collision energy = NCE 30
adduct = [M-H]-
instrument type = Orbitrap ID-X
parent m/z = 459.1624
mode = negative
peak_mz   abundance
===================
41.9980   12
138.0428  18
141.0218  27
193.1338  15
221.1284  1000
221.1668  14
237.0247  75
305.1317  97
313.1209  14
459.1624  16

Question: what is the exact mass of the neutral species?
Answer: 460.1700
Question: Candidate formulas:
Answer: C23H29ClN4O2S (-0.6 ppm), C10H28ClF3N10O3S (-2.3 ppm), C19H30FN4O4PS (-2.7 ppm), C17H31Cl2F5N2O2 (+3.0 ppm); 131 CHNOPSFCl formulas within 5 ppm
Question: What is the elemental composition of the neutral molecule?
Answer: C23H29ClN4O2S
Question: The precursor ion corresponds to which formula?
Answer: C23H28ClN4O2S-
Question: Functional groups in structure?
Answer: amide, pyridine, thiophene, aryl chloride
Question: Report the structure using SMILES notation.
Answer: Cc1ncc(Cl)cc1NCc1ccc(C(=O)NC(CC2CCCC2)C(=O)NC2CC2)s1
